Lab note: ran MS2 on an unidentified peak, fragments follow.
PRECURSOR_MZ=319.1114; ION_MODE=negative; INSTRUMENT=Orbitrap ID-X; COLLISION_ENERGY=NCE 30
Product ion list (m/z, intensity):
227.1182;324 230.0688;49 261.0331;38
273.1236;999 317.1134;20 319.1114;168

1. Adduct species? [M-H]-
2. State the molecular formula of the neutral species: C16H20N2O3S
3. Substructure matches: thioether, benzene ring, pyrimidine
4. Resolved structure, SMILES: CCCOc1ccc(Cc2c(O)nc(SC)[nH]c2=O)cc1C
